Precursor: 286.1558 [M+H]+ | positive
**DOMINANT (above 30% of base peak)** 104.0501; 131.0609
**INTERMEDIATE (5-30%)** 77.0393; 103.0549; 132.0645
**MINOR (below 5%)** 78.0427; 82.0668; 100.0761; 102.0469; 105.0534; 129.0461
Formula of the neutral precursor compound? C16H19N3O2. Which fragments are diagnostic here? 100.0761 = methylene-morpholinium; 77.0393 = phenyl. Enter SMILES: O=C(Cc1n[nH]c2ccccc12)N1CCOC2(CCC2)C1. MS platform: Bruker timsTOF Pro 2. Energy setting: 60 eV.
